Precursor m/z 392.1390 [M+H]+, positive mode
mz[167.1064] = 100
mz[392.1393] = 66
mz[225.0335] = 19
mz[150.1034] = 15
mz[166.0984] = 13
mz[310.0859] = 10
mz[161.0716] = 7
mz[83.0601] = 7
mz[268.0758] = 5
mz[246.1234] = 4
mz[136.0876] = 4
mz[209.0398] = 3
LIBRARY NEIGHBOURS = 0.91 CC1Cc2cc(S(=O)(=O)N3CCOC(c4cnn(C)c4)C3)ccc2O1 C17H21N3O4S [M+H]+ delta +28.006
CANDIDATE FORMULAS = C15H15F2N9O2 (+0.1 ppm), C17H21N5O4S (+0.8 ppm), C10H18F5N9S (-2.3 ppm), C14H31Cl2N3OS2 (+8.1 ppm); 125 CHNOPSFCl formulas within 10 ppm
FORMULA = C17H21N5O4S
FRAGMENTS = 310.0859 C13H16N3O4S+, 268.0758 C11H14N3O3S+, 166.0984 C8H12N3O+, 161.0716 C9H9N2O+, 150.1034 C8H12N3+, 136.0876 C7H10N3+, 83.0601 C4H7N2+
SMILES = Cn1cc(C2CN(S(=O)(=O)c3ccc4c(c3)n(C)c(=O)n4C)CCO2)cn1
INSTRUMENT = Bruker timsTOF Pro 2
COLLISION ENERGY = 20 eV
CCS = 198.0
